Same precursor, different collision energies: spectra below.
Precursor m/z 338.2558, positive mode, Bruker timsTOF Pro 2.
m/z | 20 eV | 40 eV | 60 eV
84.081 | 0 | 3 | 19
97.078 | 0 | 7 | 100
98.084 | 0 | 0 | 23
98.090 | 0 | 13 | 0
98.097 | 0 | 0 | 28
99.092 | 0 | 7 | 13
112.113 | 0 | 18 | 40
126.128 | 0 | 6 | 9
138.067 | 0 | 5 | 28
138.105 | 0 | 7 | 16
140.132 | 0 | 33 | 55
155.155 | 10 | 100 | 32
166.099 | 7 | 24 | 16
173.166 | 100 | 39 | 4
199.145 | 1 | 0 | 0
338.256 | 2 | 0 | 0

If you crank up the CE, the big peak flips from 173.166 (C9H21N2O+) to 97.078 (C5H9N2+).
1. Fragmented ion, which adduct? [M+H]+
2. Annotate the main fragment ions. 173.166 C9H21N2O+; 166.099 C8H12N3O+; 155.155 C9H19N2+; 140.132 C8H16N2+; 138.105 C7H12N3+; 138.067 C6H8N3O+; 112.113 C7H14N+; 99.092 C5H11N2+
3. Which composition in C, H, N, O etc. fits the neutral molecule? C17H31N5O2
4. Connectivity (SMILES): n1(CC)nc(C)c(NC(=O)N2CCN(CC(C)(C)O)CC2C)c1C
